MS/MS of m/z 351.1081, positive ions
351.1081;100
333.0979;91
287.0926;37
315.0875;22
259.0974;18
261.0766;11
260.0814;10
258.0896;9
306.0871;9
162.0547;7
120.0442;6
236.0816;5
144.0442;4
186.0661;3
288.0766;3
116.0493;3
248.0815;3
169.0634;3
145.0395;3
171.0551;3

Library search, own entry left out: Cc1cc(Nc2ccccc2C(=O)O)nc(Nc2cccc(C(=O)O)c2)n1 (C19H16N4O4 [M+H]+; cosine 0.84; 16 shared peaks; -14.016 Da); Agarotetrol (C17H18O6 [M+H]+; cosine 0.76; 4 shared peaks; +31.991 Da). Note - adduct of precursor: [M+H]+. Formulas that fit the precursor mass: C12H21F3O6S (-0.8 ppm), C14H19FO9 (-1.4 ppm), C13H14F4N4O3 (+1.8 ppm), C18H14N4O4 (-1.9 ppm), C13H17F3N4O2S (-4.6 ppm); 52 CHNOPSFCl formulas within 5 ppm. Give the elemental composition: C18H14N4O4. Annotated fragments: 333.0979 C18H13N4O3+; 315.0875 C18H11N4O2+; 287.0926 C17H11N4O+; 259.0974 C16H11N4+; 120.0442 C7H6NO+. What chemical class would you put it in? Benzene and substituted derivatives / Benzoic acids and derivatives. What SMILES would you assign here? O=C(O)c1cccc(Nc2nccc(Nc3ccccc3C(=O)O)n2)c1. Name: Bisanilinopyrimidine, 3q. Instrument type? Orbitrap ID-X, MSn scans merged into one pseudo-MS2. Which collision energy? NCE 20/30/40/60 merged.
